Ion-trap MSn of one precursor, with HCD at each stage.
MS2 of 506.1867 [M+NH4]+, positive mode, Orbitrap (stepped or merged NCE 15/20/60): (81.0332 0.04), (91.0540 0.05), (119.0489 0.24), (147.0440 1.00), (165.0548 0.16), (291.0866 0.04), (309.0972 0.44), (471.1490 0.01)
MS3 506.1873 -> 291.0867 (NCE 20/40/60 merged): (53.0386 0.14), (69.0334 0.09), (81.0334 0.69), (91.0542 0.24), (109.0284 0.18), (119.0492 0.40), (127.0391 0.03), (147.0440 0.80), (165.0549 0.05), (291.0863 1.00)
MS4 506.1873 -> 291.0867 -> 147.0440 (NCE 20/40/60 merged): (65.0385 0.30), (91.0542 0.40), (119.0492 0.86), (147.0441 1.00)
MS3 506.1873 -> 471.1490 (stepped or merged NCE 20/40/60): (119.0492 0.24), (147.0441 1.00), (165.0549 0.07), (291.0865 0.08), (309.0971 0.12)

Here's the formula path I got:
C21H32NO13+ -(C6H17NO7)-> C15H15O6+ -(C6H8O4)-> C9H7O2+
C21H32NO13+ -(H5NO)-> C21H27O12+
FORMULA: C21H28O13
SMILES: O=C(C=Cc1ccc(O)cc1)OCC1OC(O)C(OC2OC(CO)C(O)C(O)C2O)C(O)C1O
